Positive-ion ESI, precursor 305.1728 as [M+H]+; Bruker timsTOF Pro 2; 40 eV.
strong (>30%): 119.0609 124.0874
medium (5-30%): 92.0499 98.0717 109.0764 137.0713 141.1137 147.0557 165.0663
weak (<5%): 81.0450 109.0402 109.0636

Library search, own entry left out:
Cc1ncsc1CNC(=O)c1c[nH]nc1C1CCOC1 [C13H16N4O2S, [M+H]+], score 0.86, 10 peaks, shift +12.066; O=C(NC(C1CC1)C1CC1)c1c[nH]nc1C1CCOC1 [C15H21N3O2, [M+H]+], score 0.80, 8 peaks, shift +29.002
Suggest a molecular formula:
C14H20N6O2
The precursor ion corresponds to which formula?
C14H21N6O2+
Structural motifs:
amide, pyrazole
Give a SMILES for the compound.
CCc1nc(C(C)NC(=O)c2c[nH]nc2C2CCOC2)n[nH]1
Name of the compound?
N-[1-(5-ethyl-1H-1,2,4-triazol-3-yl)ethyl]-3-(oxolan-3-yl)-1H-pyrazole-4-carboxamide
